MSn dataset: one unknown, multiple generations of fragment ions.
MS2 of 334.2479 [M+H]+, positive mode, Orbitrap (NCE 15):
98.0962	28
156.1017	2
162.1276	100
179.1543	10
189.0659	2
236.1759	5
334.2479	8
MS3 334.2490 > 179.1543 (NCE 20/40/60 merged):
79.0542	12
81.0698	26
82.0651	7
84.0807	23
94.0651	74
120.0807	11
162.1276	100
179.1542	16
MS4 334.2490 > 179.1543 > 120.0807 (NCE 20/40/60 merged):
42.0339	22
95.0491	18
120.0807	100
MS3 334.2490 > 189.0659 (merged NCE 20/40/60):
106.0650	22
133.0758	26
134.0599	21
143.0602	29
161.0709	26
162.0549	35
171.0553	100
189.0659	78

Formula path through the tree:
C19H32N3O2+ -(C8H13NO2)-> C11H19N2+ -(C3H9N)-> C8H10N+
C19H32N3O2+ -(C9H23N)-> C10H9N2O2+
formula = C19H31N3O2
smiles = Cn1cccc1C1CCCCCN1C(=O)CNC(=O)CC(C)(C)C
